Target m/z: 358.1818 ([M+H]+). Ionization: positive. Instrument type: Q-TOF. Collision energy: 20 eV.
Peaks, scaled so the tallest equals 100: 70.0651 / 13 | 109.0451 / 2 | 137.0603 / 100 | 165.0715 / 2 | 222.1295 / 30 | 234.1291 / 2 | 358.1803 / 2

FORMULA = C21H24FNO3
SMILES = COc1cc(CN(C(=O)C(C)Cc2ccccc2F)C2CC2)ccc1O
NAME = N-cyclopropyl-3-(2-fluorophenyl)-N-[(4-hydroxy-3-methoxyphenyl)methyl]-2-methylpropanamide
